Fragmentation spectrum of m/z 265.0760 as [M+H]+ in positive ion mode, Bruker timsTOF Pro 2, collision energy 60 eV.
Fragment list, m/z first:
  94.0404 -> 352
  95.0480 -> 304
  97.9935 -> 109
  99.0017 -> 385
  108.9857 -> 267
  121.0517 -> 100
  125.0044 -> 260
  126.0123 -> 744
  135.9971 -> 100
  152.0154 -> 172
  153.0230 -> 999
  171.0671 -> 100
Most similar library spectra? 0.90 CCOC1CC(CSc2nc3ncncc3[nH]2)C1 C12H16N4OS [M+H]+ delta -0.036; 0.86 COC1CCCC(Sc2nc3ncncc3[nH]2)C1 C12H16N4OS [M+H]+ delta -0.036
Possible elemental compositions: C11H9F5N2 (+0.5 ppm), C11H12N4O2S (+2.4 ppm), C6H7F3N8O (-2.9 ppm); 29 CHNOPSFCl formulas within 10 ppm
Which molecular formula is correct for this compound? C11H12N4O2S
What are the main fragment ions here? 153.0230 C5H5N4S+; 135.9971 C5H2N3S+; 125.0044 C6H5OS+; 121.0517 C5H5N4+; 95.0480 C6H7O+
Substructure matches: ester, methoxy, thioether, imidazole, pyrimidine
SMILES: COC(=O)C(Sc1nc2ncncc2[nH]1)C1CC1
